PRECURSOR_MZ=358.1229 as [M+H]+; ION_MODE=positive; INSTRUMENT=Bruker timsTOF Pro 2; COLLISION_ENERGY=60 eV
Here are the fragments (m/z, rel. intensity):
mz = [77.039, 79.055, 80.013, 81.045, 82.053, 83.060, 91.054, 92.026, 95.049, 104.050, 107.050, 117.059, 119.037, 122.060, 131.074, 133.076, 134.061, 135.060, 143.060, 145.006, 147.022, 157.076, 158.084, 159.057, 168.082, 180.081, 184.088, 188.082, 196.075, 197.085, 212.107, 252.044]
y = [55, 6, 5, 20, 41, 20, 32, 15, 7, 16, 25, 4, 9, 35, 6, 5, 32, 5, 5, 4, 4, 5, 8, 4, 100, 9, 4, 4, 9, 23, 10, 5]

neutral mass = 357.1147
precursor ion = C18H20N3O3S+
fragments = 168.082 C12H10N+, 82.053 C4H6N2+, 77.039 C6H5+
diagnostic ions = 91.054 = benzyl/tropylium; 77.039 = phenyl
formula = C18H19N3O3S
rdbe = 11
groups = methoxy, aniline nitrogen, sulfonamide, benzene ring, pyrazole
name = N-benzyl-N-(4-methoxyphenyl)-1-methyl-1H-pyrazole-4-sulfonamide
smiles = Cn1cc(S(=O)(=O)N(Cc2ccccc2)c2ccc(OC)cc2)cn1
